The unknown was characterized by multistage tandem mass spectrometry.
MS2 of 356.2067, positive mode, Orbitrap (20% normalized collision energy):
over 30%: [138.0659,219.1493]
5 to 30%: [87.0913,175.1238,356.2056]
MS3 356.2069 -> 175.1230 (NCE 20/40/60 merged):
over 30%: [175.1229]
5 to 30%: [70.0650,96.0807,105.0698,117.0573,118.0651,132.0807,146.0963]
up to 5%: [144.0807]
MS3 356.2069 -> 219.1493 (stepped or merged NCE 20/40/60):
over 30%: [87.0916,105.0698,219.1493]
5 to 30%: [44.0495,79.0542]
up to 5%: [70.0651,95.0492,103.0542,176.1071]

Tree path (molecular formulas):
C19H26N5O2+ -(C8H11N3O2)-> C11H15N2+
C19H26N5O2+ -(C6H7N3O)-> C13H19N2O+
Q: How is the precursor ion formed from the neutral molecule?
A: [M+H]+
Q: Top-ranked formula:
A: C19H25N5O2
Q: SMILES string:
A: Cc1ccc(CC(=O)N2CCN(C(=O)Nc3cc(C)nn3C)CC2)cc1
